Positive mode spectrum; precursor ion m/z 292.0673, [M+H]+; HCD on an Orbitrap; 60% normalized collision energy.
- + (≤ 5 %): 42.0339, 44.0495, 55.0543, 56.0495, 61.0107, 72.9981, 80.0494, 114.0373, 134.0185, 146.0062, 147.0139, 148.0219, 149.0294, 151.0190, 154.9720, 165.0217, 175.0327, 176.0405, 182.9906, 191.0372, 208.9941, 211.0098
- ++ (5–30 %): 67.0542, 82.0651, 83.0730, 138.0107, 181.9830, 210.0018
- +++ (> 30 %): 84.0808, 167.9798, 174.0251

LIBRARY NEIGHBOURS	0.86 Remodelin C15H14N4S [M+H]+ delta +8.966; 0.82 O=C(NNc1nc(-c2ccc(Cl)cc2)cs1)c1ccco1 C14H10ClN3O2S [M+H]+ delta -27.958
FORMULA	C14H14ClN3S
CLASS	Azoles / Thiazoles
SMILES	Clc1ccc(-c2csc(NN=C3CCCC3)n2)cc1
NAME	CPTH2
